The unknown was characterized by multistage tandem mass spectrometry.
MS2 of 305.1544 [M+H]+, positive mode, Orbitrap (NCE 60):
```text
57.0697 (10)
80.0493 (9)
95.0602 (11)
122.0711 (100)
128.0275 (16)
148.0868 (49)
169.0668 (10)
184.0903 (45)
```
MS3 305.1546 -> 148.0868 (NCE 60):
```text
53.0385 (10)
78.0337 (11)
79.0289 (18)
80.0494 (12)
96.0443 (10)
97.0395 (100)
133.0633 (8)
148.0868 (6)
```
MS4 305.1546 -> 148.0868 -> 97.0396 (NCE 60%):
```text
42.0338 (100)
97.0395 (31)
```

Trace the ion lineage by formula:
C14H21N6S+ -(C6H11N3S)-> C8H10N3+
Q: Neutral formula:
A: C14H20N6S
Q: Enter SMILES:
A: CC(C)(C)c1nnc(N2CCN(c3ncccn3)CC2)s1
